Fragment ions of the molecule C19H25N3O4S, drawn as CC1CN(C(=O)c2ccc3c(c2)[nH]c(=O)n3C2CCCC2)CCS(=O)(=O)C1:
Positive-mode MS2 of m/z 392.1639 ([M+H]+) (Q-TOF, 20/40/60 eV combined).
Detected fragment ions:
(161.036,100.0%) [C8H5N2O2+]
(229.098,83.7%) [C13H13N2O2+]
(392.164,37.5%) [C19H26N3O4S+]
(133.041,27.9%) [C7H5N2O+]
(105.045,7.7%) [C6H5N2+]
(324.101,4.3%) [C14H18N3O4S+]
